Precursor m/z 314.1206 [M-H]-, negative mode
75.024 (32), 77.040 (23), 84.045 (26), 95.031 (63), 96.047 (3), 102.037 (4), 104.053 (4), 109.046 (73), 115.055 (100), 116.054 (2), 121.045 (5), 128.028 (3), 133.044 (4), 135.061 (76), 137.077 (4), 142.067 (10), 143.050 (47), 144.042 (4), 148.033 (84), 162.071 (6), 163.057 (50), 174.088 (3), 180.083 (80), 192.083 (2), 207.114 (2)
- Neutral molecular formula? C18H18FNO3
- For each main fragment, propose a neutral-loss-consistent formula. 180.083 C10H11FNO-, 163.057 C10H8FO-, 148.033 C9H5FO-, 143.050 C10H7O-, 135.061 C9H8F-, 115.055 C9H7-, 109.046 C7H6F-, 95.031 C6H4F-
- Name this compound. 4-({2-[(3-fluorophenyl)methyl]propanamido}methyl)benzoic acid
- Translate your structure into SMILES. CC(Cc1cccc(F)c1)C(=O)NCc1ccc(C(=O)O)cc1
- Instrument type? Bruker timsTOF Pro 2
- Collision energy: 60 eV
- Collision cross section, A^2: 179.7
